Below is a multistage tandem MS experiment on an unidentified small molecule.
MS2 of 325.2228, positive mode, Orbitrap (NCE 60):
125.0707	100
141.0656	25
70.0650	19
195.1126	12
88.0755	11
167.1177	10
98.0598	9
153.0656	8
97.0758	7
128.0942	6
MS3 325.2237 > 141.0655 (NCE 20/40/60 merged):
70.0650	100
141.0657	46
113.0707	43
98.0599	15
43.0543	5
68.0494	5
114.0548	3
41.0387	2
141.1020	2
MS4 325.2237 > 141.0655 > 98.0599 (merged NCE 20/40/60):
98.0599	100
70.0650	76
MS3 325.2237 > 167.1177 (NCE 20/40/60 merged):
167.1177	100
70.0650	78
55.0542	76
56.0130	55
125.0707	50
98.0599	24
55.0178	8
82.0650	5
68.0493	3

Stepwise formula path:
C16H29N4O3+ -(C10H20N2O)-> C6H9N2O2+ -(CHNO)-> C5H8NO+
C16H29N4O3+ -(C7H14N2O2)-> C9H15N2O+
1. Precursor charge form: [M+H]+
2. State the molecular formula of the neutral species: C16H28N4O3
3. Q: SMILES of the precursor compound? O=C1C2CCCN2C(=O)N1CCCCN1CCN(CCO)CC1
